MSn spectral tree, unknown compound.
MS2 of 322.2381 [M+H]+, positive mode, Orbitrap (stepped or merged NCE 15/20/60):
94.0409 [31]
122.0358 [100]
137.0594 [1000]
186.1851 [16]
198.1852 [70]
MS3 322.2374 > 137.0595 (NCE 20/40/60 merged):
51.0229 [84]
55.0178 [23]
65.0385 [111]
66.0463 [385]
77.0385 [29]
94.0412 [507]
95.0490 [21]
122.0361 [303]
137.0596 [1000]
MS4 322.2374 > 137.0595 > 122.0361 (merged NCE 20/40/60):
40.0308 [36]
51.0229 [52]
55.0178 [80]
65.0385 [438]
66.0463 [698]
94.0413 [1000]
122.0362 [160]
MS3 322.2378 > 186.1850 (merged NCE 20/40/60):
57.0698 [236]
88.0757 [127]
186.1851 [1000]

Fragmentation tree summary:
C19H32NO3+ -(C11H23NO)-> C8H9O2+ -(CH3)-> C7H6O2+
C19H32NO3+ -(C8H8O2)-> C11H24NO+
Q: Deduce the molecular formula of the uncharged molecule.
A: C19H31NO3
Q: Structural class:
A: Phenols
Q: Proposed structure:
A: COc1cc(CNC(=O)CCCCCCCC(C)C)ccc1O
Q: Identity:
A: homodihydrocapsaicin
Q: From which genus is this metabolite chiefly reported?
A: Capsicum
